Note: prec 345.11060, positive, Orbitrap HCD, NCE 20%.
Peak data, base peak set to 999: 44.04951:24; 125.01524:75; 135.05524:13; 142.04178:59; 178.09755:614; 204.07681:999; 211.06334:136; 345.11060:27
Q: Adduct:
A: [M+H]+
Q: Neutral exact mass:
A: 344.1040
Q: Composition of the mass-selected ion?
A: C17H18ClN4O2+
Q: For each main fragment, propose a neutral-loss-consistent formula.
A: 211.06334 C10H12ClN2O+, 204.07681 C10H10N3O2+, 178.09755 C9H12N3O+, 142.04178 C7H9ClN+, 125.01524 C7H6Cl+
Q: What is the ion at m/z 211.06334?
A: C10H12ClN2O+
Q: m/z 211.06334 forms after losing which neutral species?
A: C7H6N2O
Q: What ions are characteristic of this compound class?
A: 125.01524 = chlorobenzyl
Q: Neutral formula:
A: C17H17ClN4O2
Q: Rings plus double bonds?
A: 11
Q: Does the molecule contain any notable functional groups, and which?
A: urea; benzene ring; furan; pyrazole; aryl chloride
Q: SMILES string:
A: O=C(NCCn1cc(-c2ccoc2)cn1)NCc1ccc(Cl)cc1
